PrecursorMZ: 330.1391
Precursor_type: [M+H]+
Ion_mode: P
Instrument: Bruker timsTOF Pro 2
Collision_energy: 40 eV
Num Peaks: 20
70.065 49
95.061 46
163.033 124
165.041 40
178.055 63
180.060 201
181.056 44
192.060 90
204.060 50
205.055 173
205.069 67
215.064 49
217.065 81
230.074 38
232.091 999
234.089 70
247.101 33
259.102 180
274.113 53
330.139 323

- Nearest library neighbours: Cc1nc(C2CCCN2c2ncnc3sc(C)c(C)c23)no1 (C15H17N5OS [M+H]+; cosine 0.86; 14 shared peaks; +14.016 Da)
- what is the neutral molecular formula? C16H19N5OS
- Fragment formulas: 232.091 C12H14N3S+; 180.060 C8H10N3S+; 163.033 C8H7N2S+
- Indicative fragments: 70.065 = pyrrolinium (proline/pyrrolidine immonium)
- Sum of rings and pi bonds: 10
- Proposed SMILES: CCc1nc(C2CCCN2c2ncnc3sc(CC)cc23)no1
